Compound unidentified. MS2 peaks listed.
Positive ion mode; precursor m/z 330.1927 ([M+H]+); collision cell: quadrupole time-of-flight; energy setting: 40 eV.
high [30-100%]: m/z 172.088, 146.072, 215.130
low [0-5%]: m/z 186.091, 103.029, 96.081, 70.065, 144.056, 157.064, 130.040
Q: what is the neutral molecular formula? C17H23N5O2. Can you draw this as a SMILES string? C1CN(C(C)C(=O)N2CCOCC2)CCN1c1cc(C#N)ccn1.
